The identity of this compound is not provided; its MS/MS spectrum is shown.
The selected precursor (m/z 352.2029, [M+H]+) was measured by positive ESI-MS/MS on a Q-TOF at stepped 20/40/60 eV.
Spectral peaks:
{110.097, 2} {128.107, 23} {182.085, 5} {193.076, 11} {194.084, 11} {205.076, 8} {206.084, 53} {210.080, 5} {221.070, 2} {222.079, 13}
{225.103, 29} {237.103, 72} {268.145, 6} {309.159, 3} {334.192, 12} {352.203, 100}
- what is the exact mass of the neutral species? 351.1947
- Precursor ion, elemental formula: C21H26N3O2+
- Major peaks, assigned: 237.103 C15H13N2O+; 225.103 C14H13N2O+; 222.079 C14H10N2O+; 206.084 C14H10N2+; 128.107 C7H14NO+
- Annotation, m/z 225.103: C14H13N2O+
- Product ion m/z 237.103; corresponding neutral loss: C6H13NO
- Anyone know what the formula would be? C21H25N3O2
- Count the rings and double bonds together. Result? 11
- Detected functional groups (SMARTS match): alcohol; methoxy; tertiary amine; benzene ring; imidazole
- Assigned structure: COc1ccc(-n2c(CN(C)CC3(CO)CC3)nc3ccccc32)cc1
